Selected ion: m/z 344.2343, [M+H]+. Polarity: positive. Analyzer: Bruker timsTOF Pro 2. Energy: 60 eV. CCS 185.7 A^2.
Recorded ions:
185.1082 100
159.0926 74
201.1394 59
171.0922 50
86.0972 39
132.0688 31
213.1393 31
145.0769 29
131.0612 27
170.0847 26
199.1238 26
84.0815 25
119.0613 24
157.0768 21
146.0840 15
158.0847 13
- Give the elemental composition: C20H29N3O2
- SMILES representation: CCN(CC(C)O)C(=O)Cn1c(C2CCCCC2)nc2ccccc21
